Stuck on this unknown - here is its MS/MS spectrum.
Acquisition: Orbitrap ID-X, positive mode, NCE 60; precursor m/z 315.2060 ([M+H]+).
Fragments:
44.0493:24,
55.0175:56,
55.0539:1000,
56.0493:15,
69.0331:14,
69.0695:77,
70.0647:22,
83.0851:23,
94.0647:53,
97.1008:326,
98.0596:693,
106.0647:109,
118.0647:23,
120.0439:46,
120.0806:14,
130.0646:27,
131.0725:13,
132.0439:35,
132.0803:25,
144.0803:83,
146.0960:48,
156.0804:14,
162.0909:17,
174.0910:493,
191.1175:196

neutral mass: 314.1994
fragments: 191.1175 C11H15N2O+, 174.0910 C11H12NO+, 98.0596 C5H8NO+, 97.1008 C7H13+, 55.0539 C4H7+
formula: C19H26N2O2
rdbe: 8
groups: amide, lactam, benzene ring
smiles: O=C(CC1CCCCC1)NCC1CC(=O)N(c2ccccc2)C1
